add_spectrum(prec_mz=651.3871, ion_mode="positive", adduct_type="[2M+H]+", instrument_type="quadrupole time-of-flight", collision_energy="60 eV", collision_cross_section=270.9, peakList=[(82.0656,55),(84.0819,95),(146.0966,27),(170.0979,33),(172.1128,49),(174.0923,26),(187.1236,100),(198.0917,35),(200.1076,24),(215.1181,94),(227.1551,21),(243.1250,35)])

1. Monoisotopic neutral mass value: 325.1903
2. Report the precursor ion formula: C36H47N10O2+
3. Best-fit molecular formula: C18H23N5O
4. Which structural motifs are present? amide; secondary amine; benzene ring; piperidine
5. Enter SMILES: Cc1ccc2c(c1)N(C(=O)c1nnn(C3CCNCC3)c1C)CC2
